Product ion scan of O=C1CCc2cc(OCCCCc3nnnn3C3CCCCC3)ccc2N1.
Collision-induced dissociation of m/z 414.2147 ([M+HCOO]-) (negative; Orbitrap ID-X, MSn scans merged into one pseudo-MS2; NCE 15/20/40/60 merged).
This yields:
high [above 30% of base peak]	44.9979
mid [5-30%]	161.0482 [C9H7NO2-]; 368.2075 [C20H26N5O2-]; 244.0219; 246.0191; 378.0615
low [below 5%]	132.0453 [C8H6NO-]; 133.0532 [C8H7NO-]
